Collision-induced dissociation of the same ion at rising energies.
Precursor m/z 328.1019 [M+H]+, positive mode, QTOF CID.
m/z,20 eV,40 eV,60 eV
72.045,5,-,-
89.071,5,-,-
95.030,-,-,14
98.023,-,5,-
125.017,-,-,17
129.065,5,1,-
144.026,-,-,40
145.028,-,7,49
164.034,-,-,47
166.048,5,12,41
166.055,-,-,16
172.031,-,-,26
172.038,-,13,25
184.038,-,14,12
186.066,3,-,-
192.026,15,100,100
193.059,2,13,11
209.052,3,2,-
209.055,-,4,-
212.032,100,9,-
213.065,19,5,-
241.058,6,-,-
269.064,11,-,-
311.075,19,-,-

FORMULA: C13H12F3N5O2
SMILES: NC(=O)CCNC(=O)c1cn(-c2ccccc2C(F)(F)F)nn1
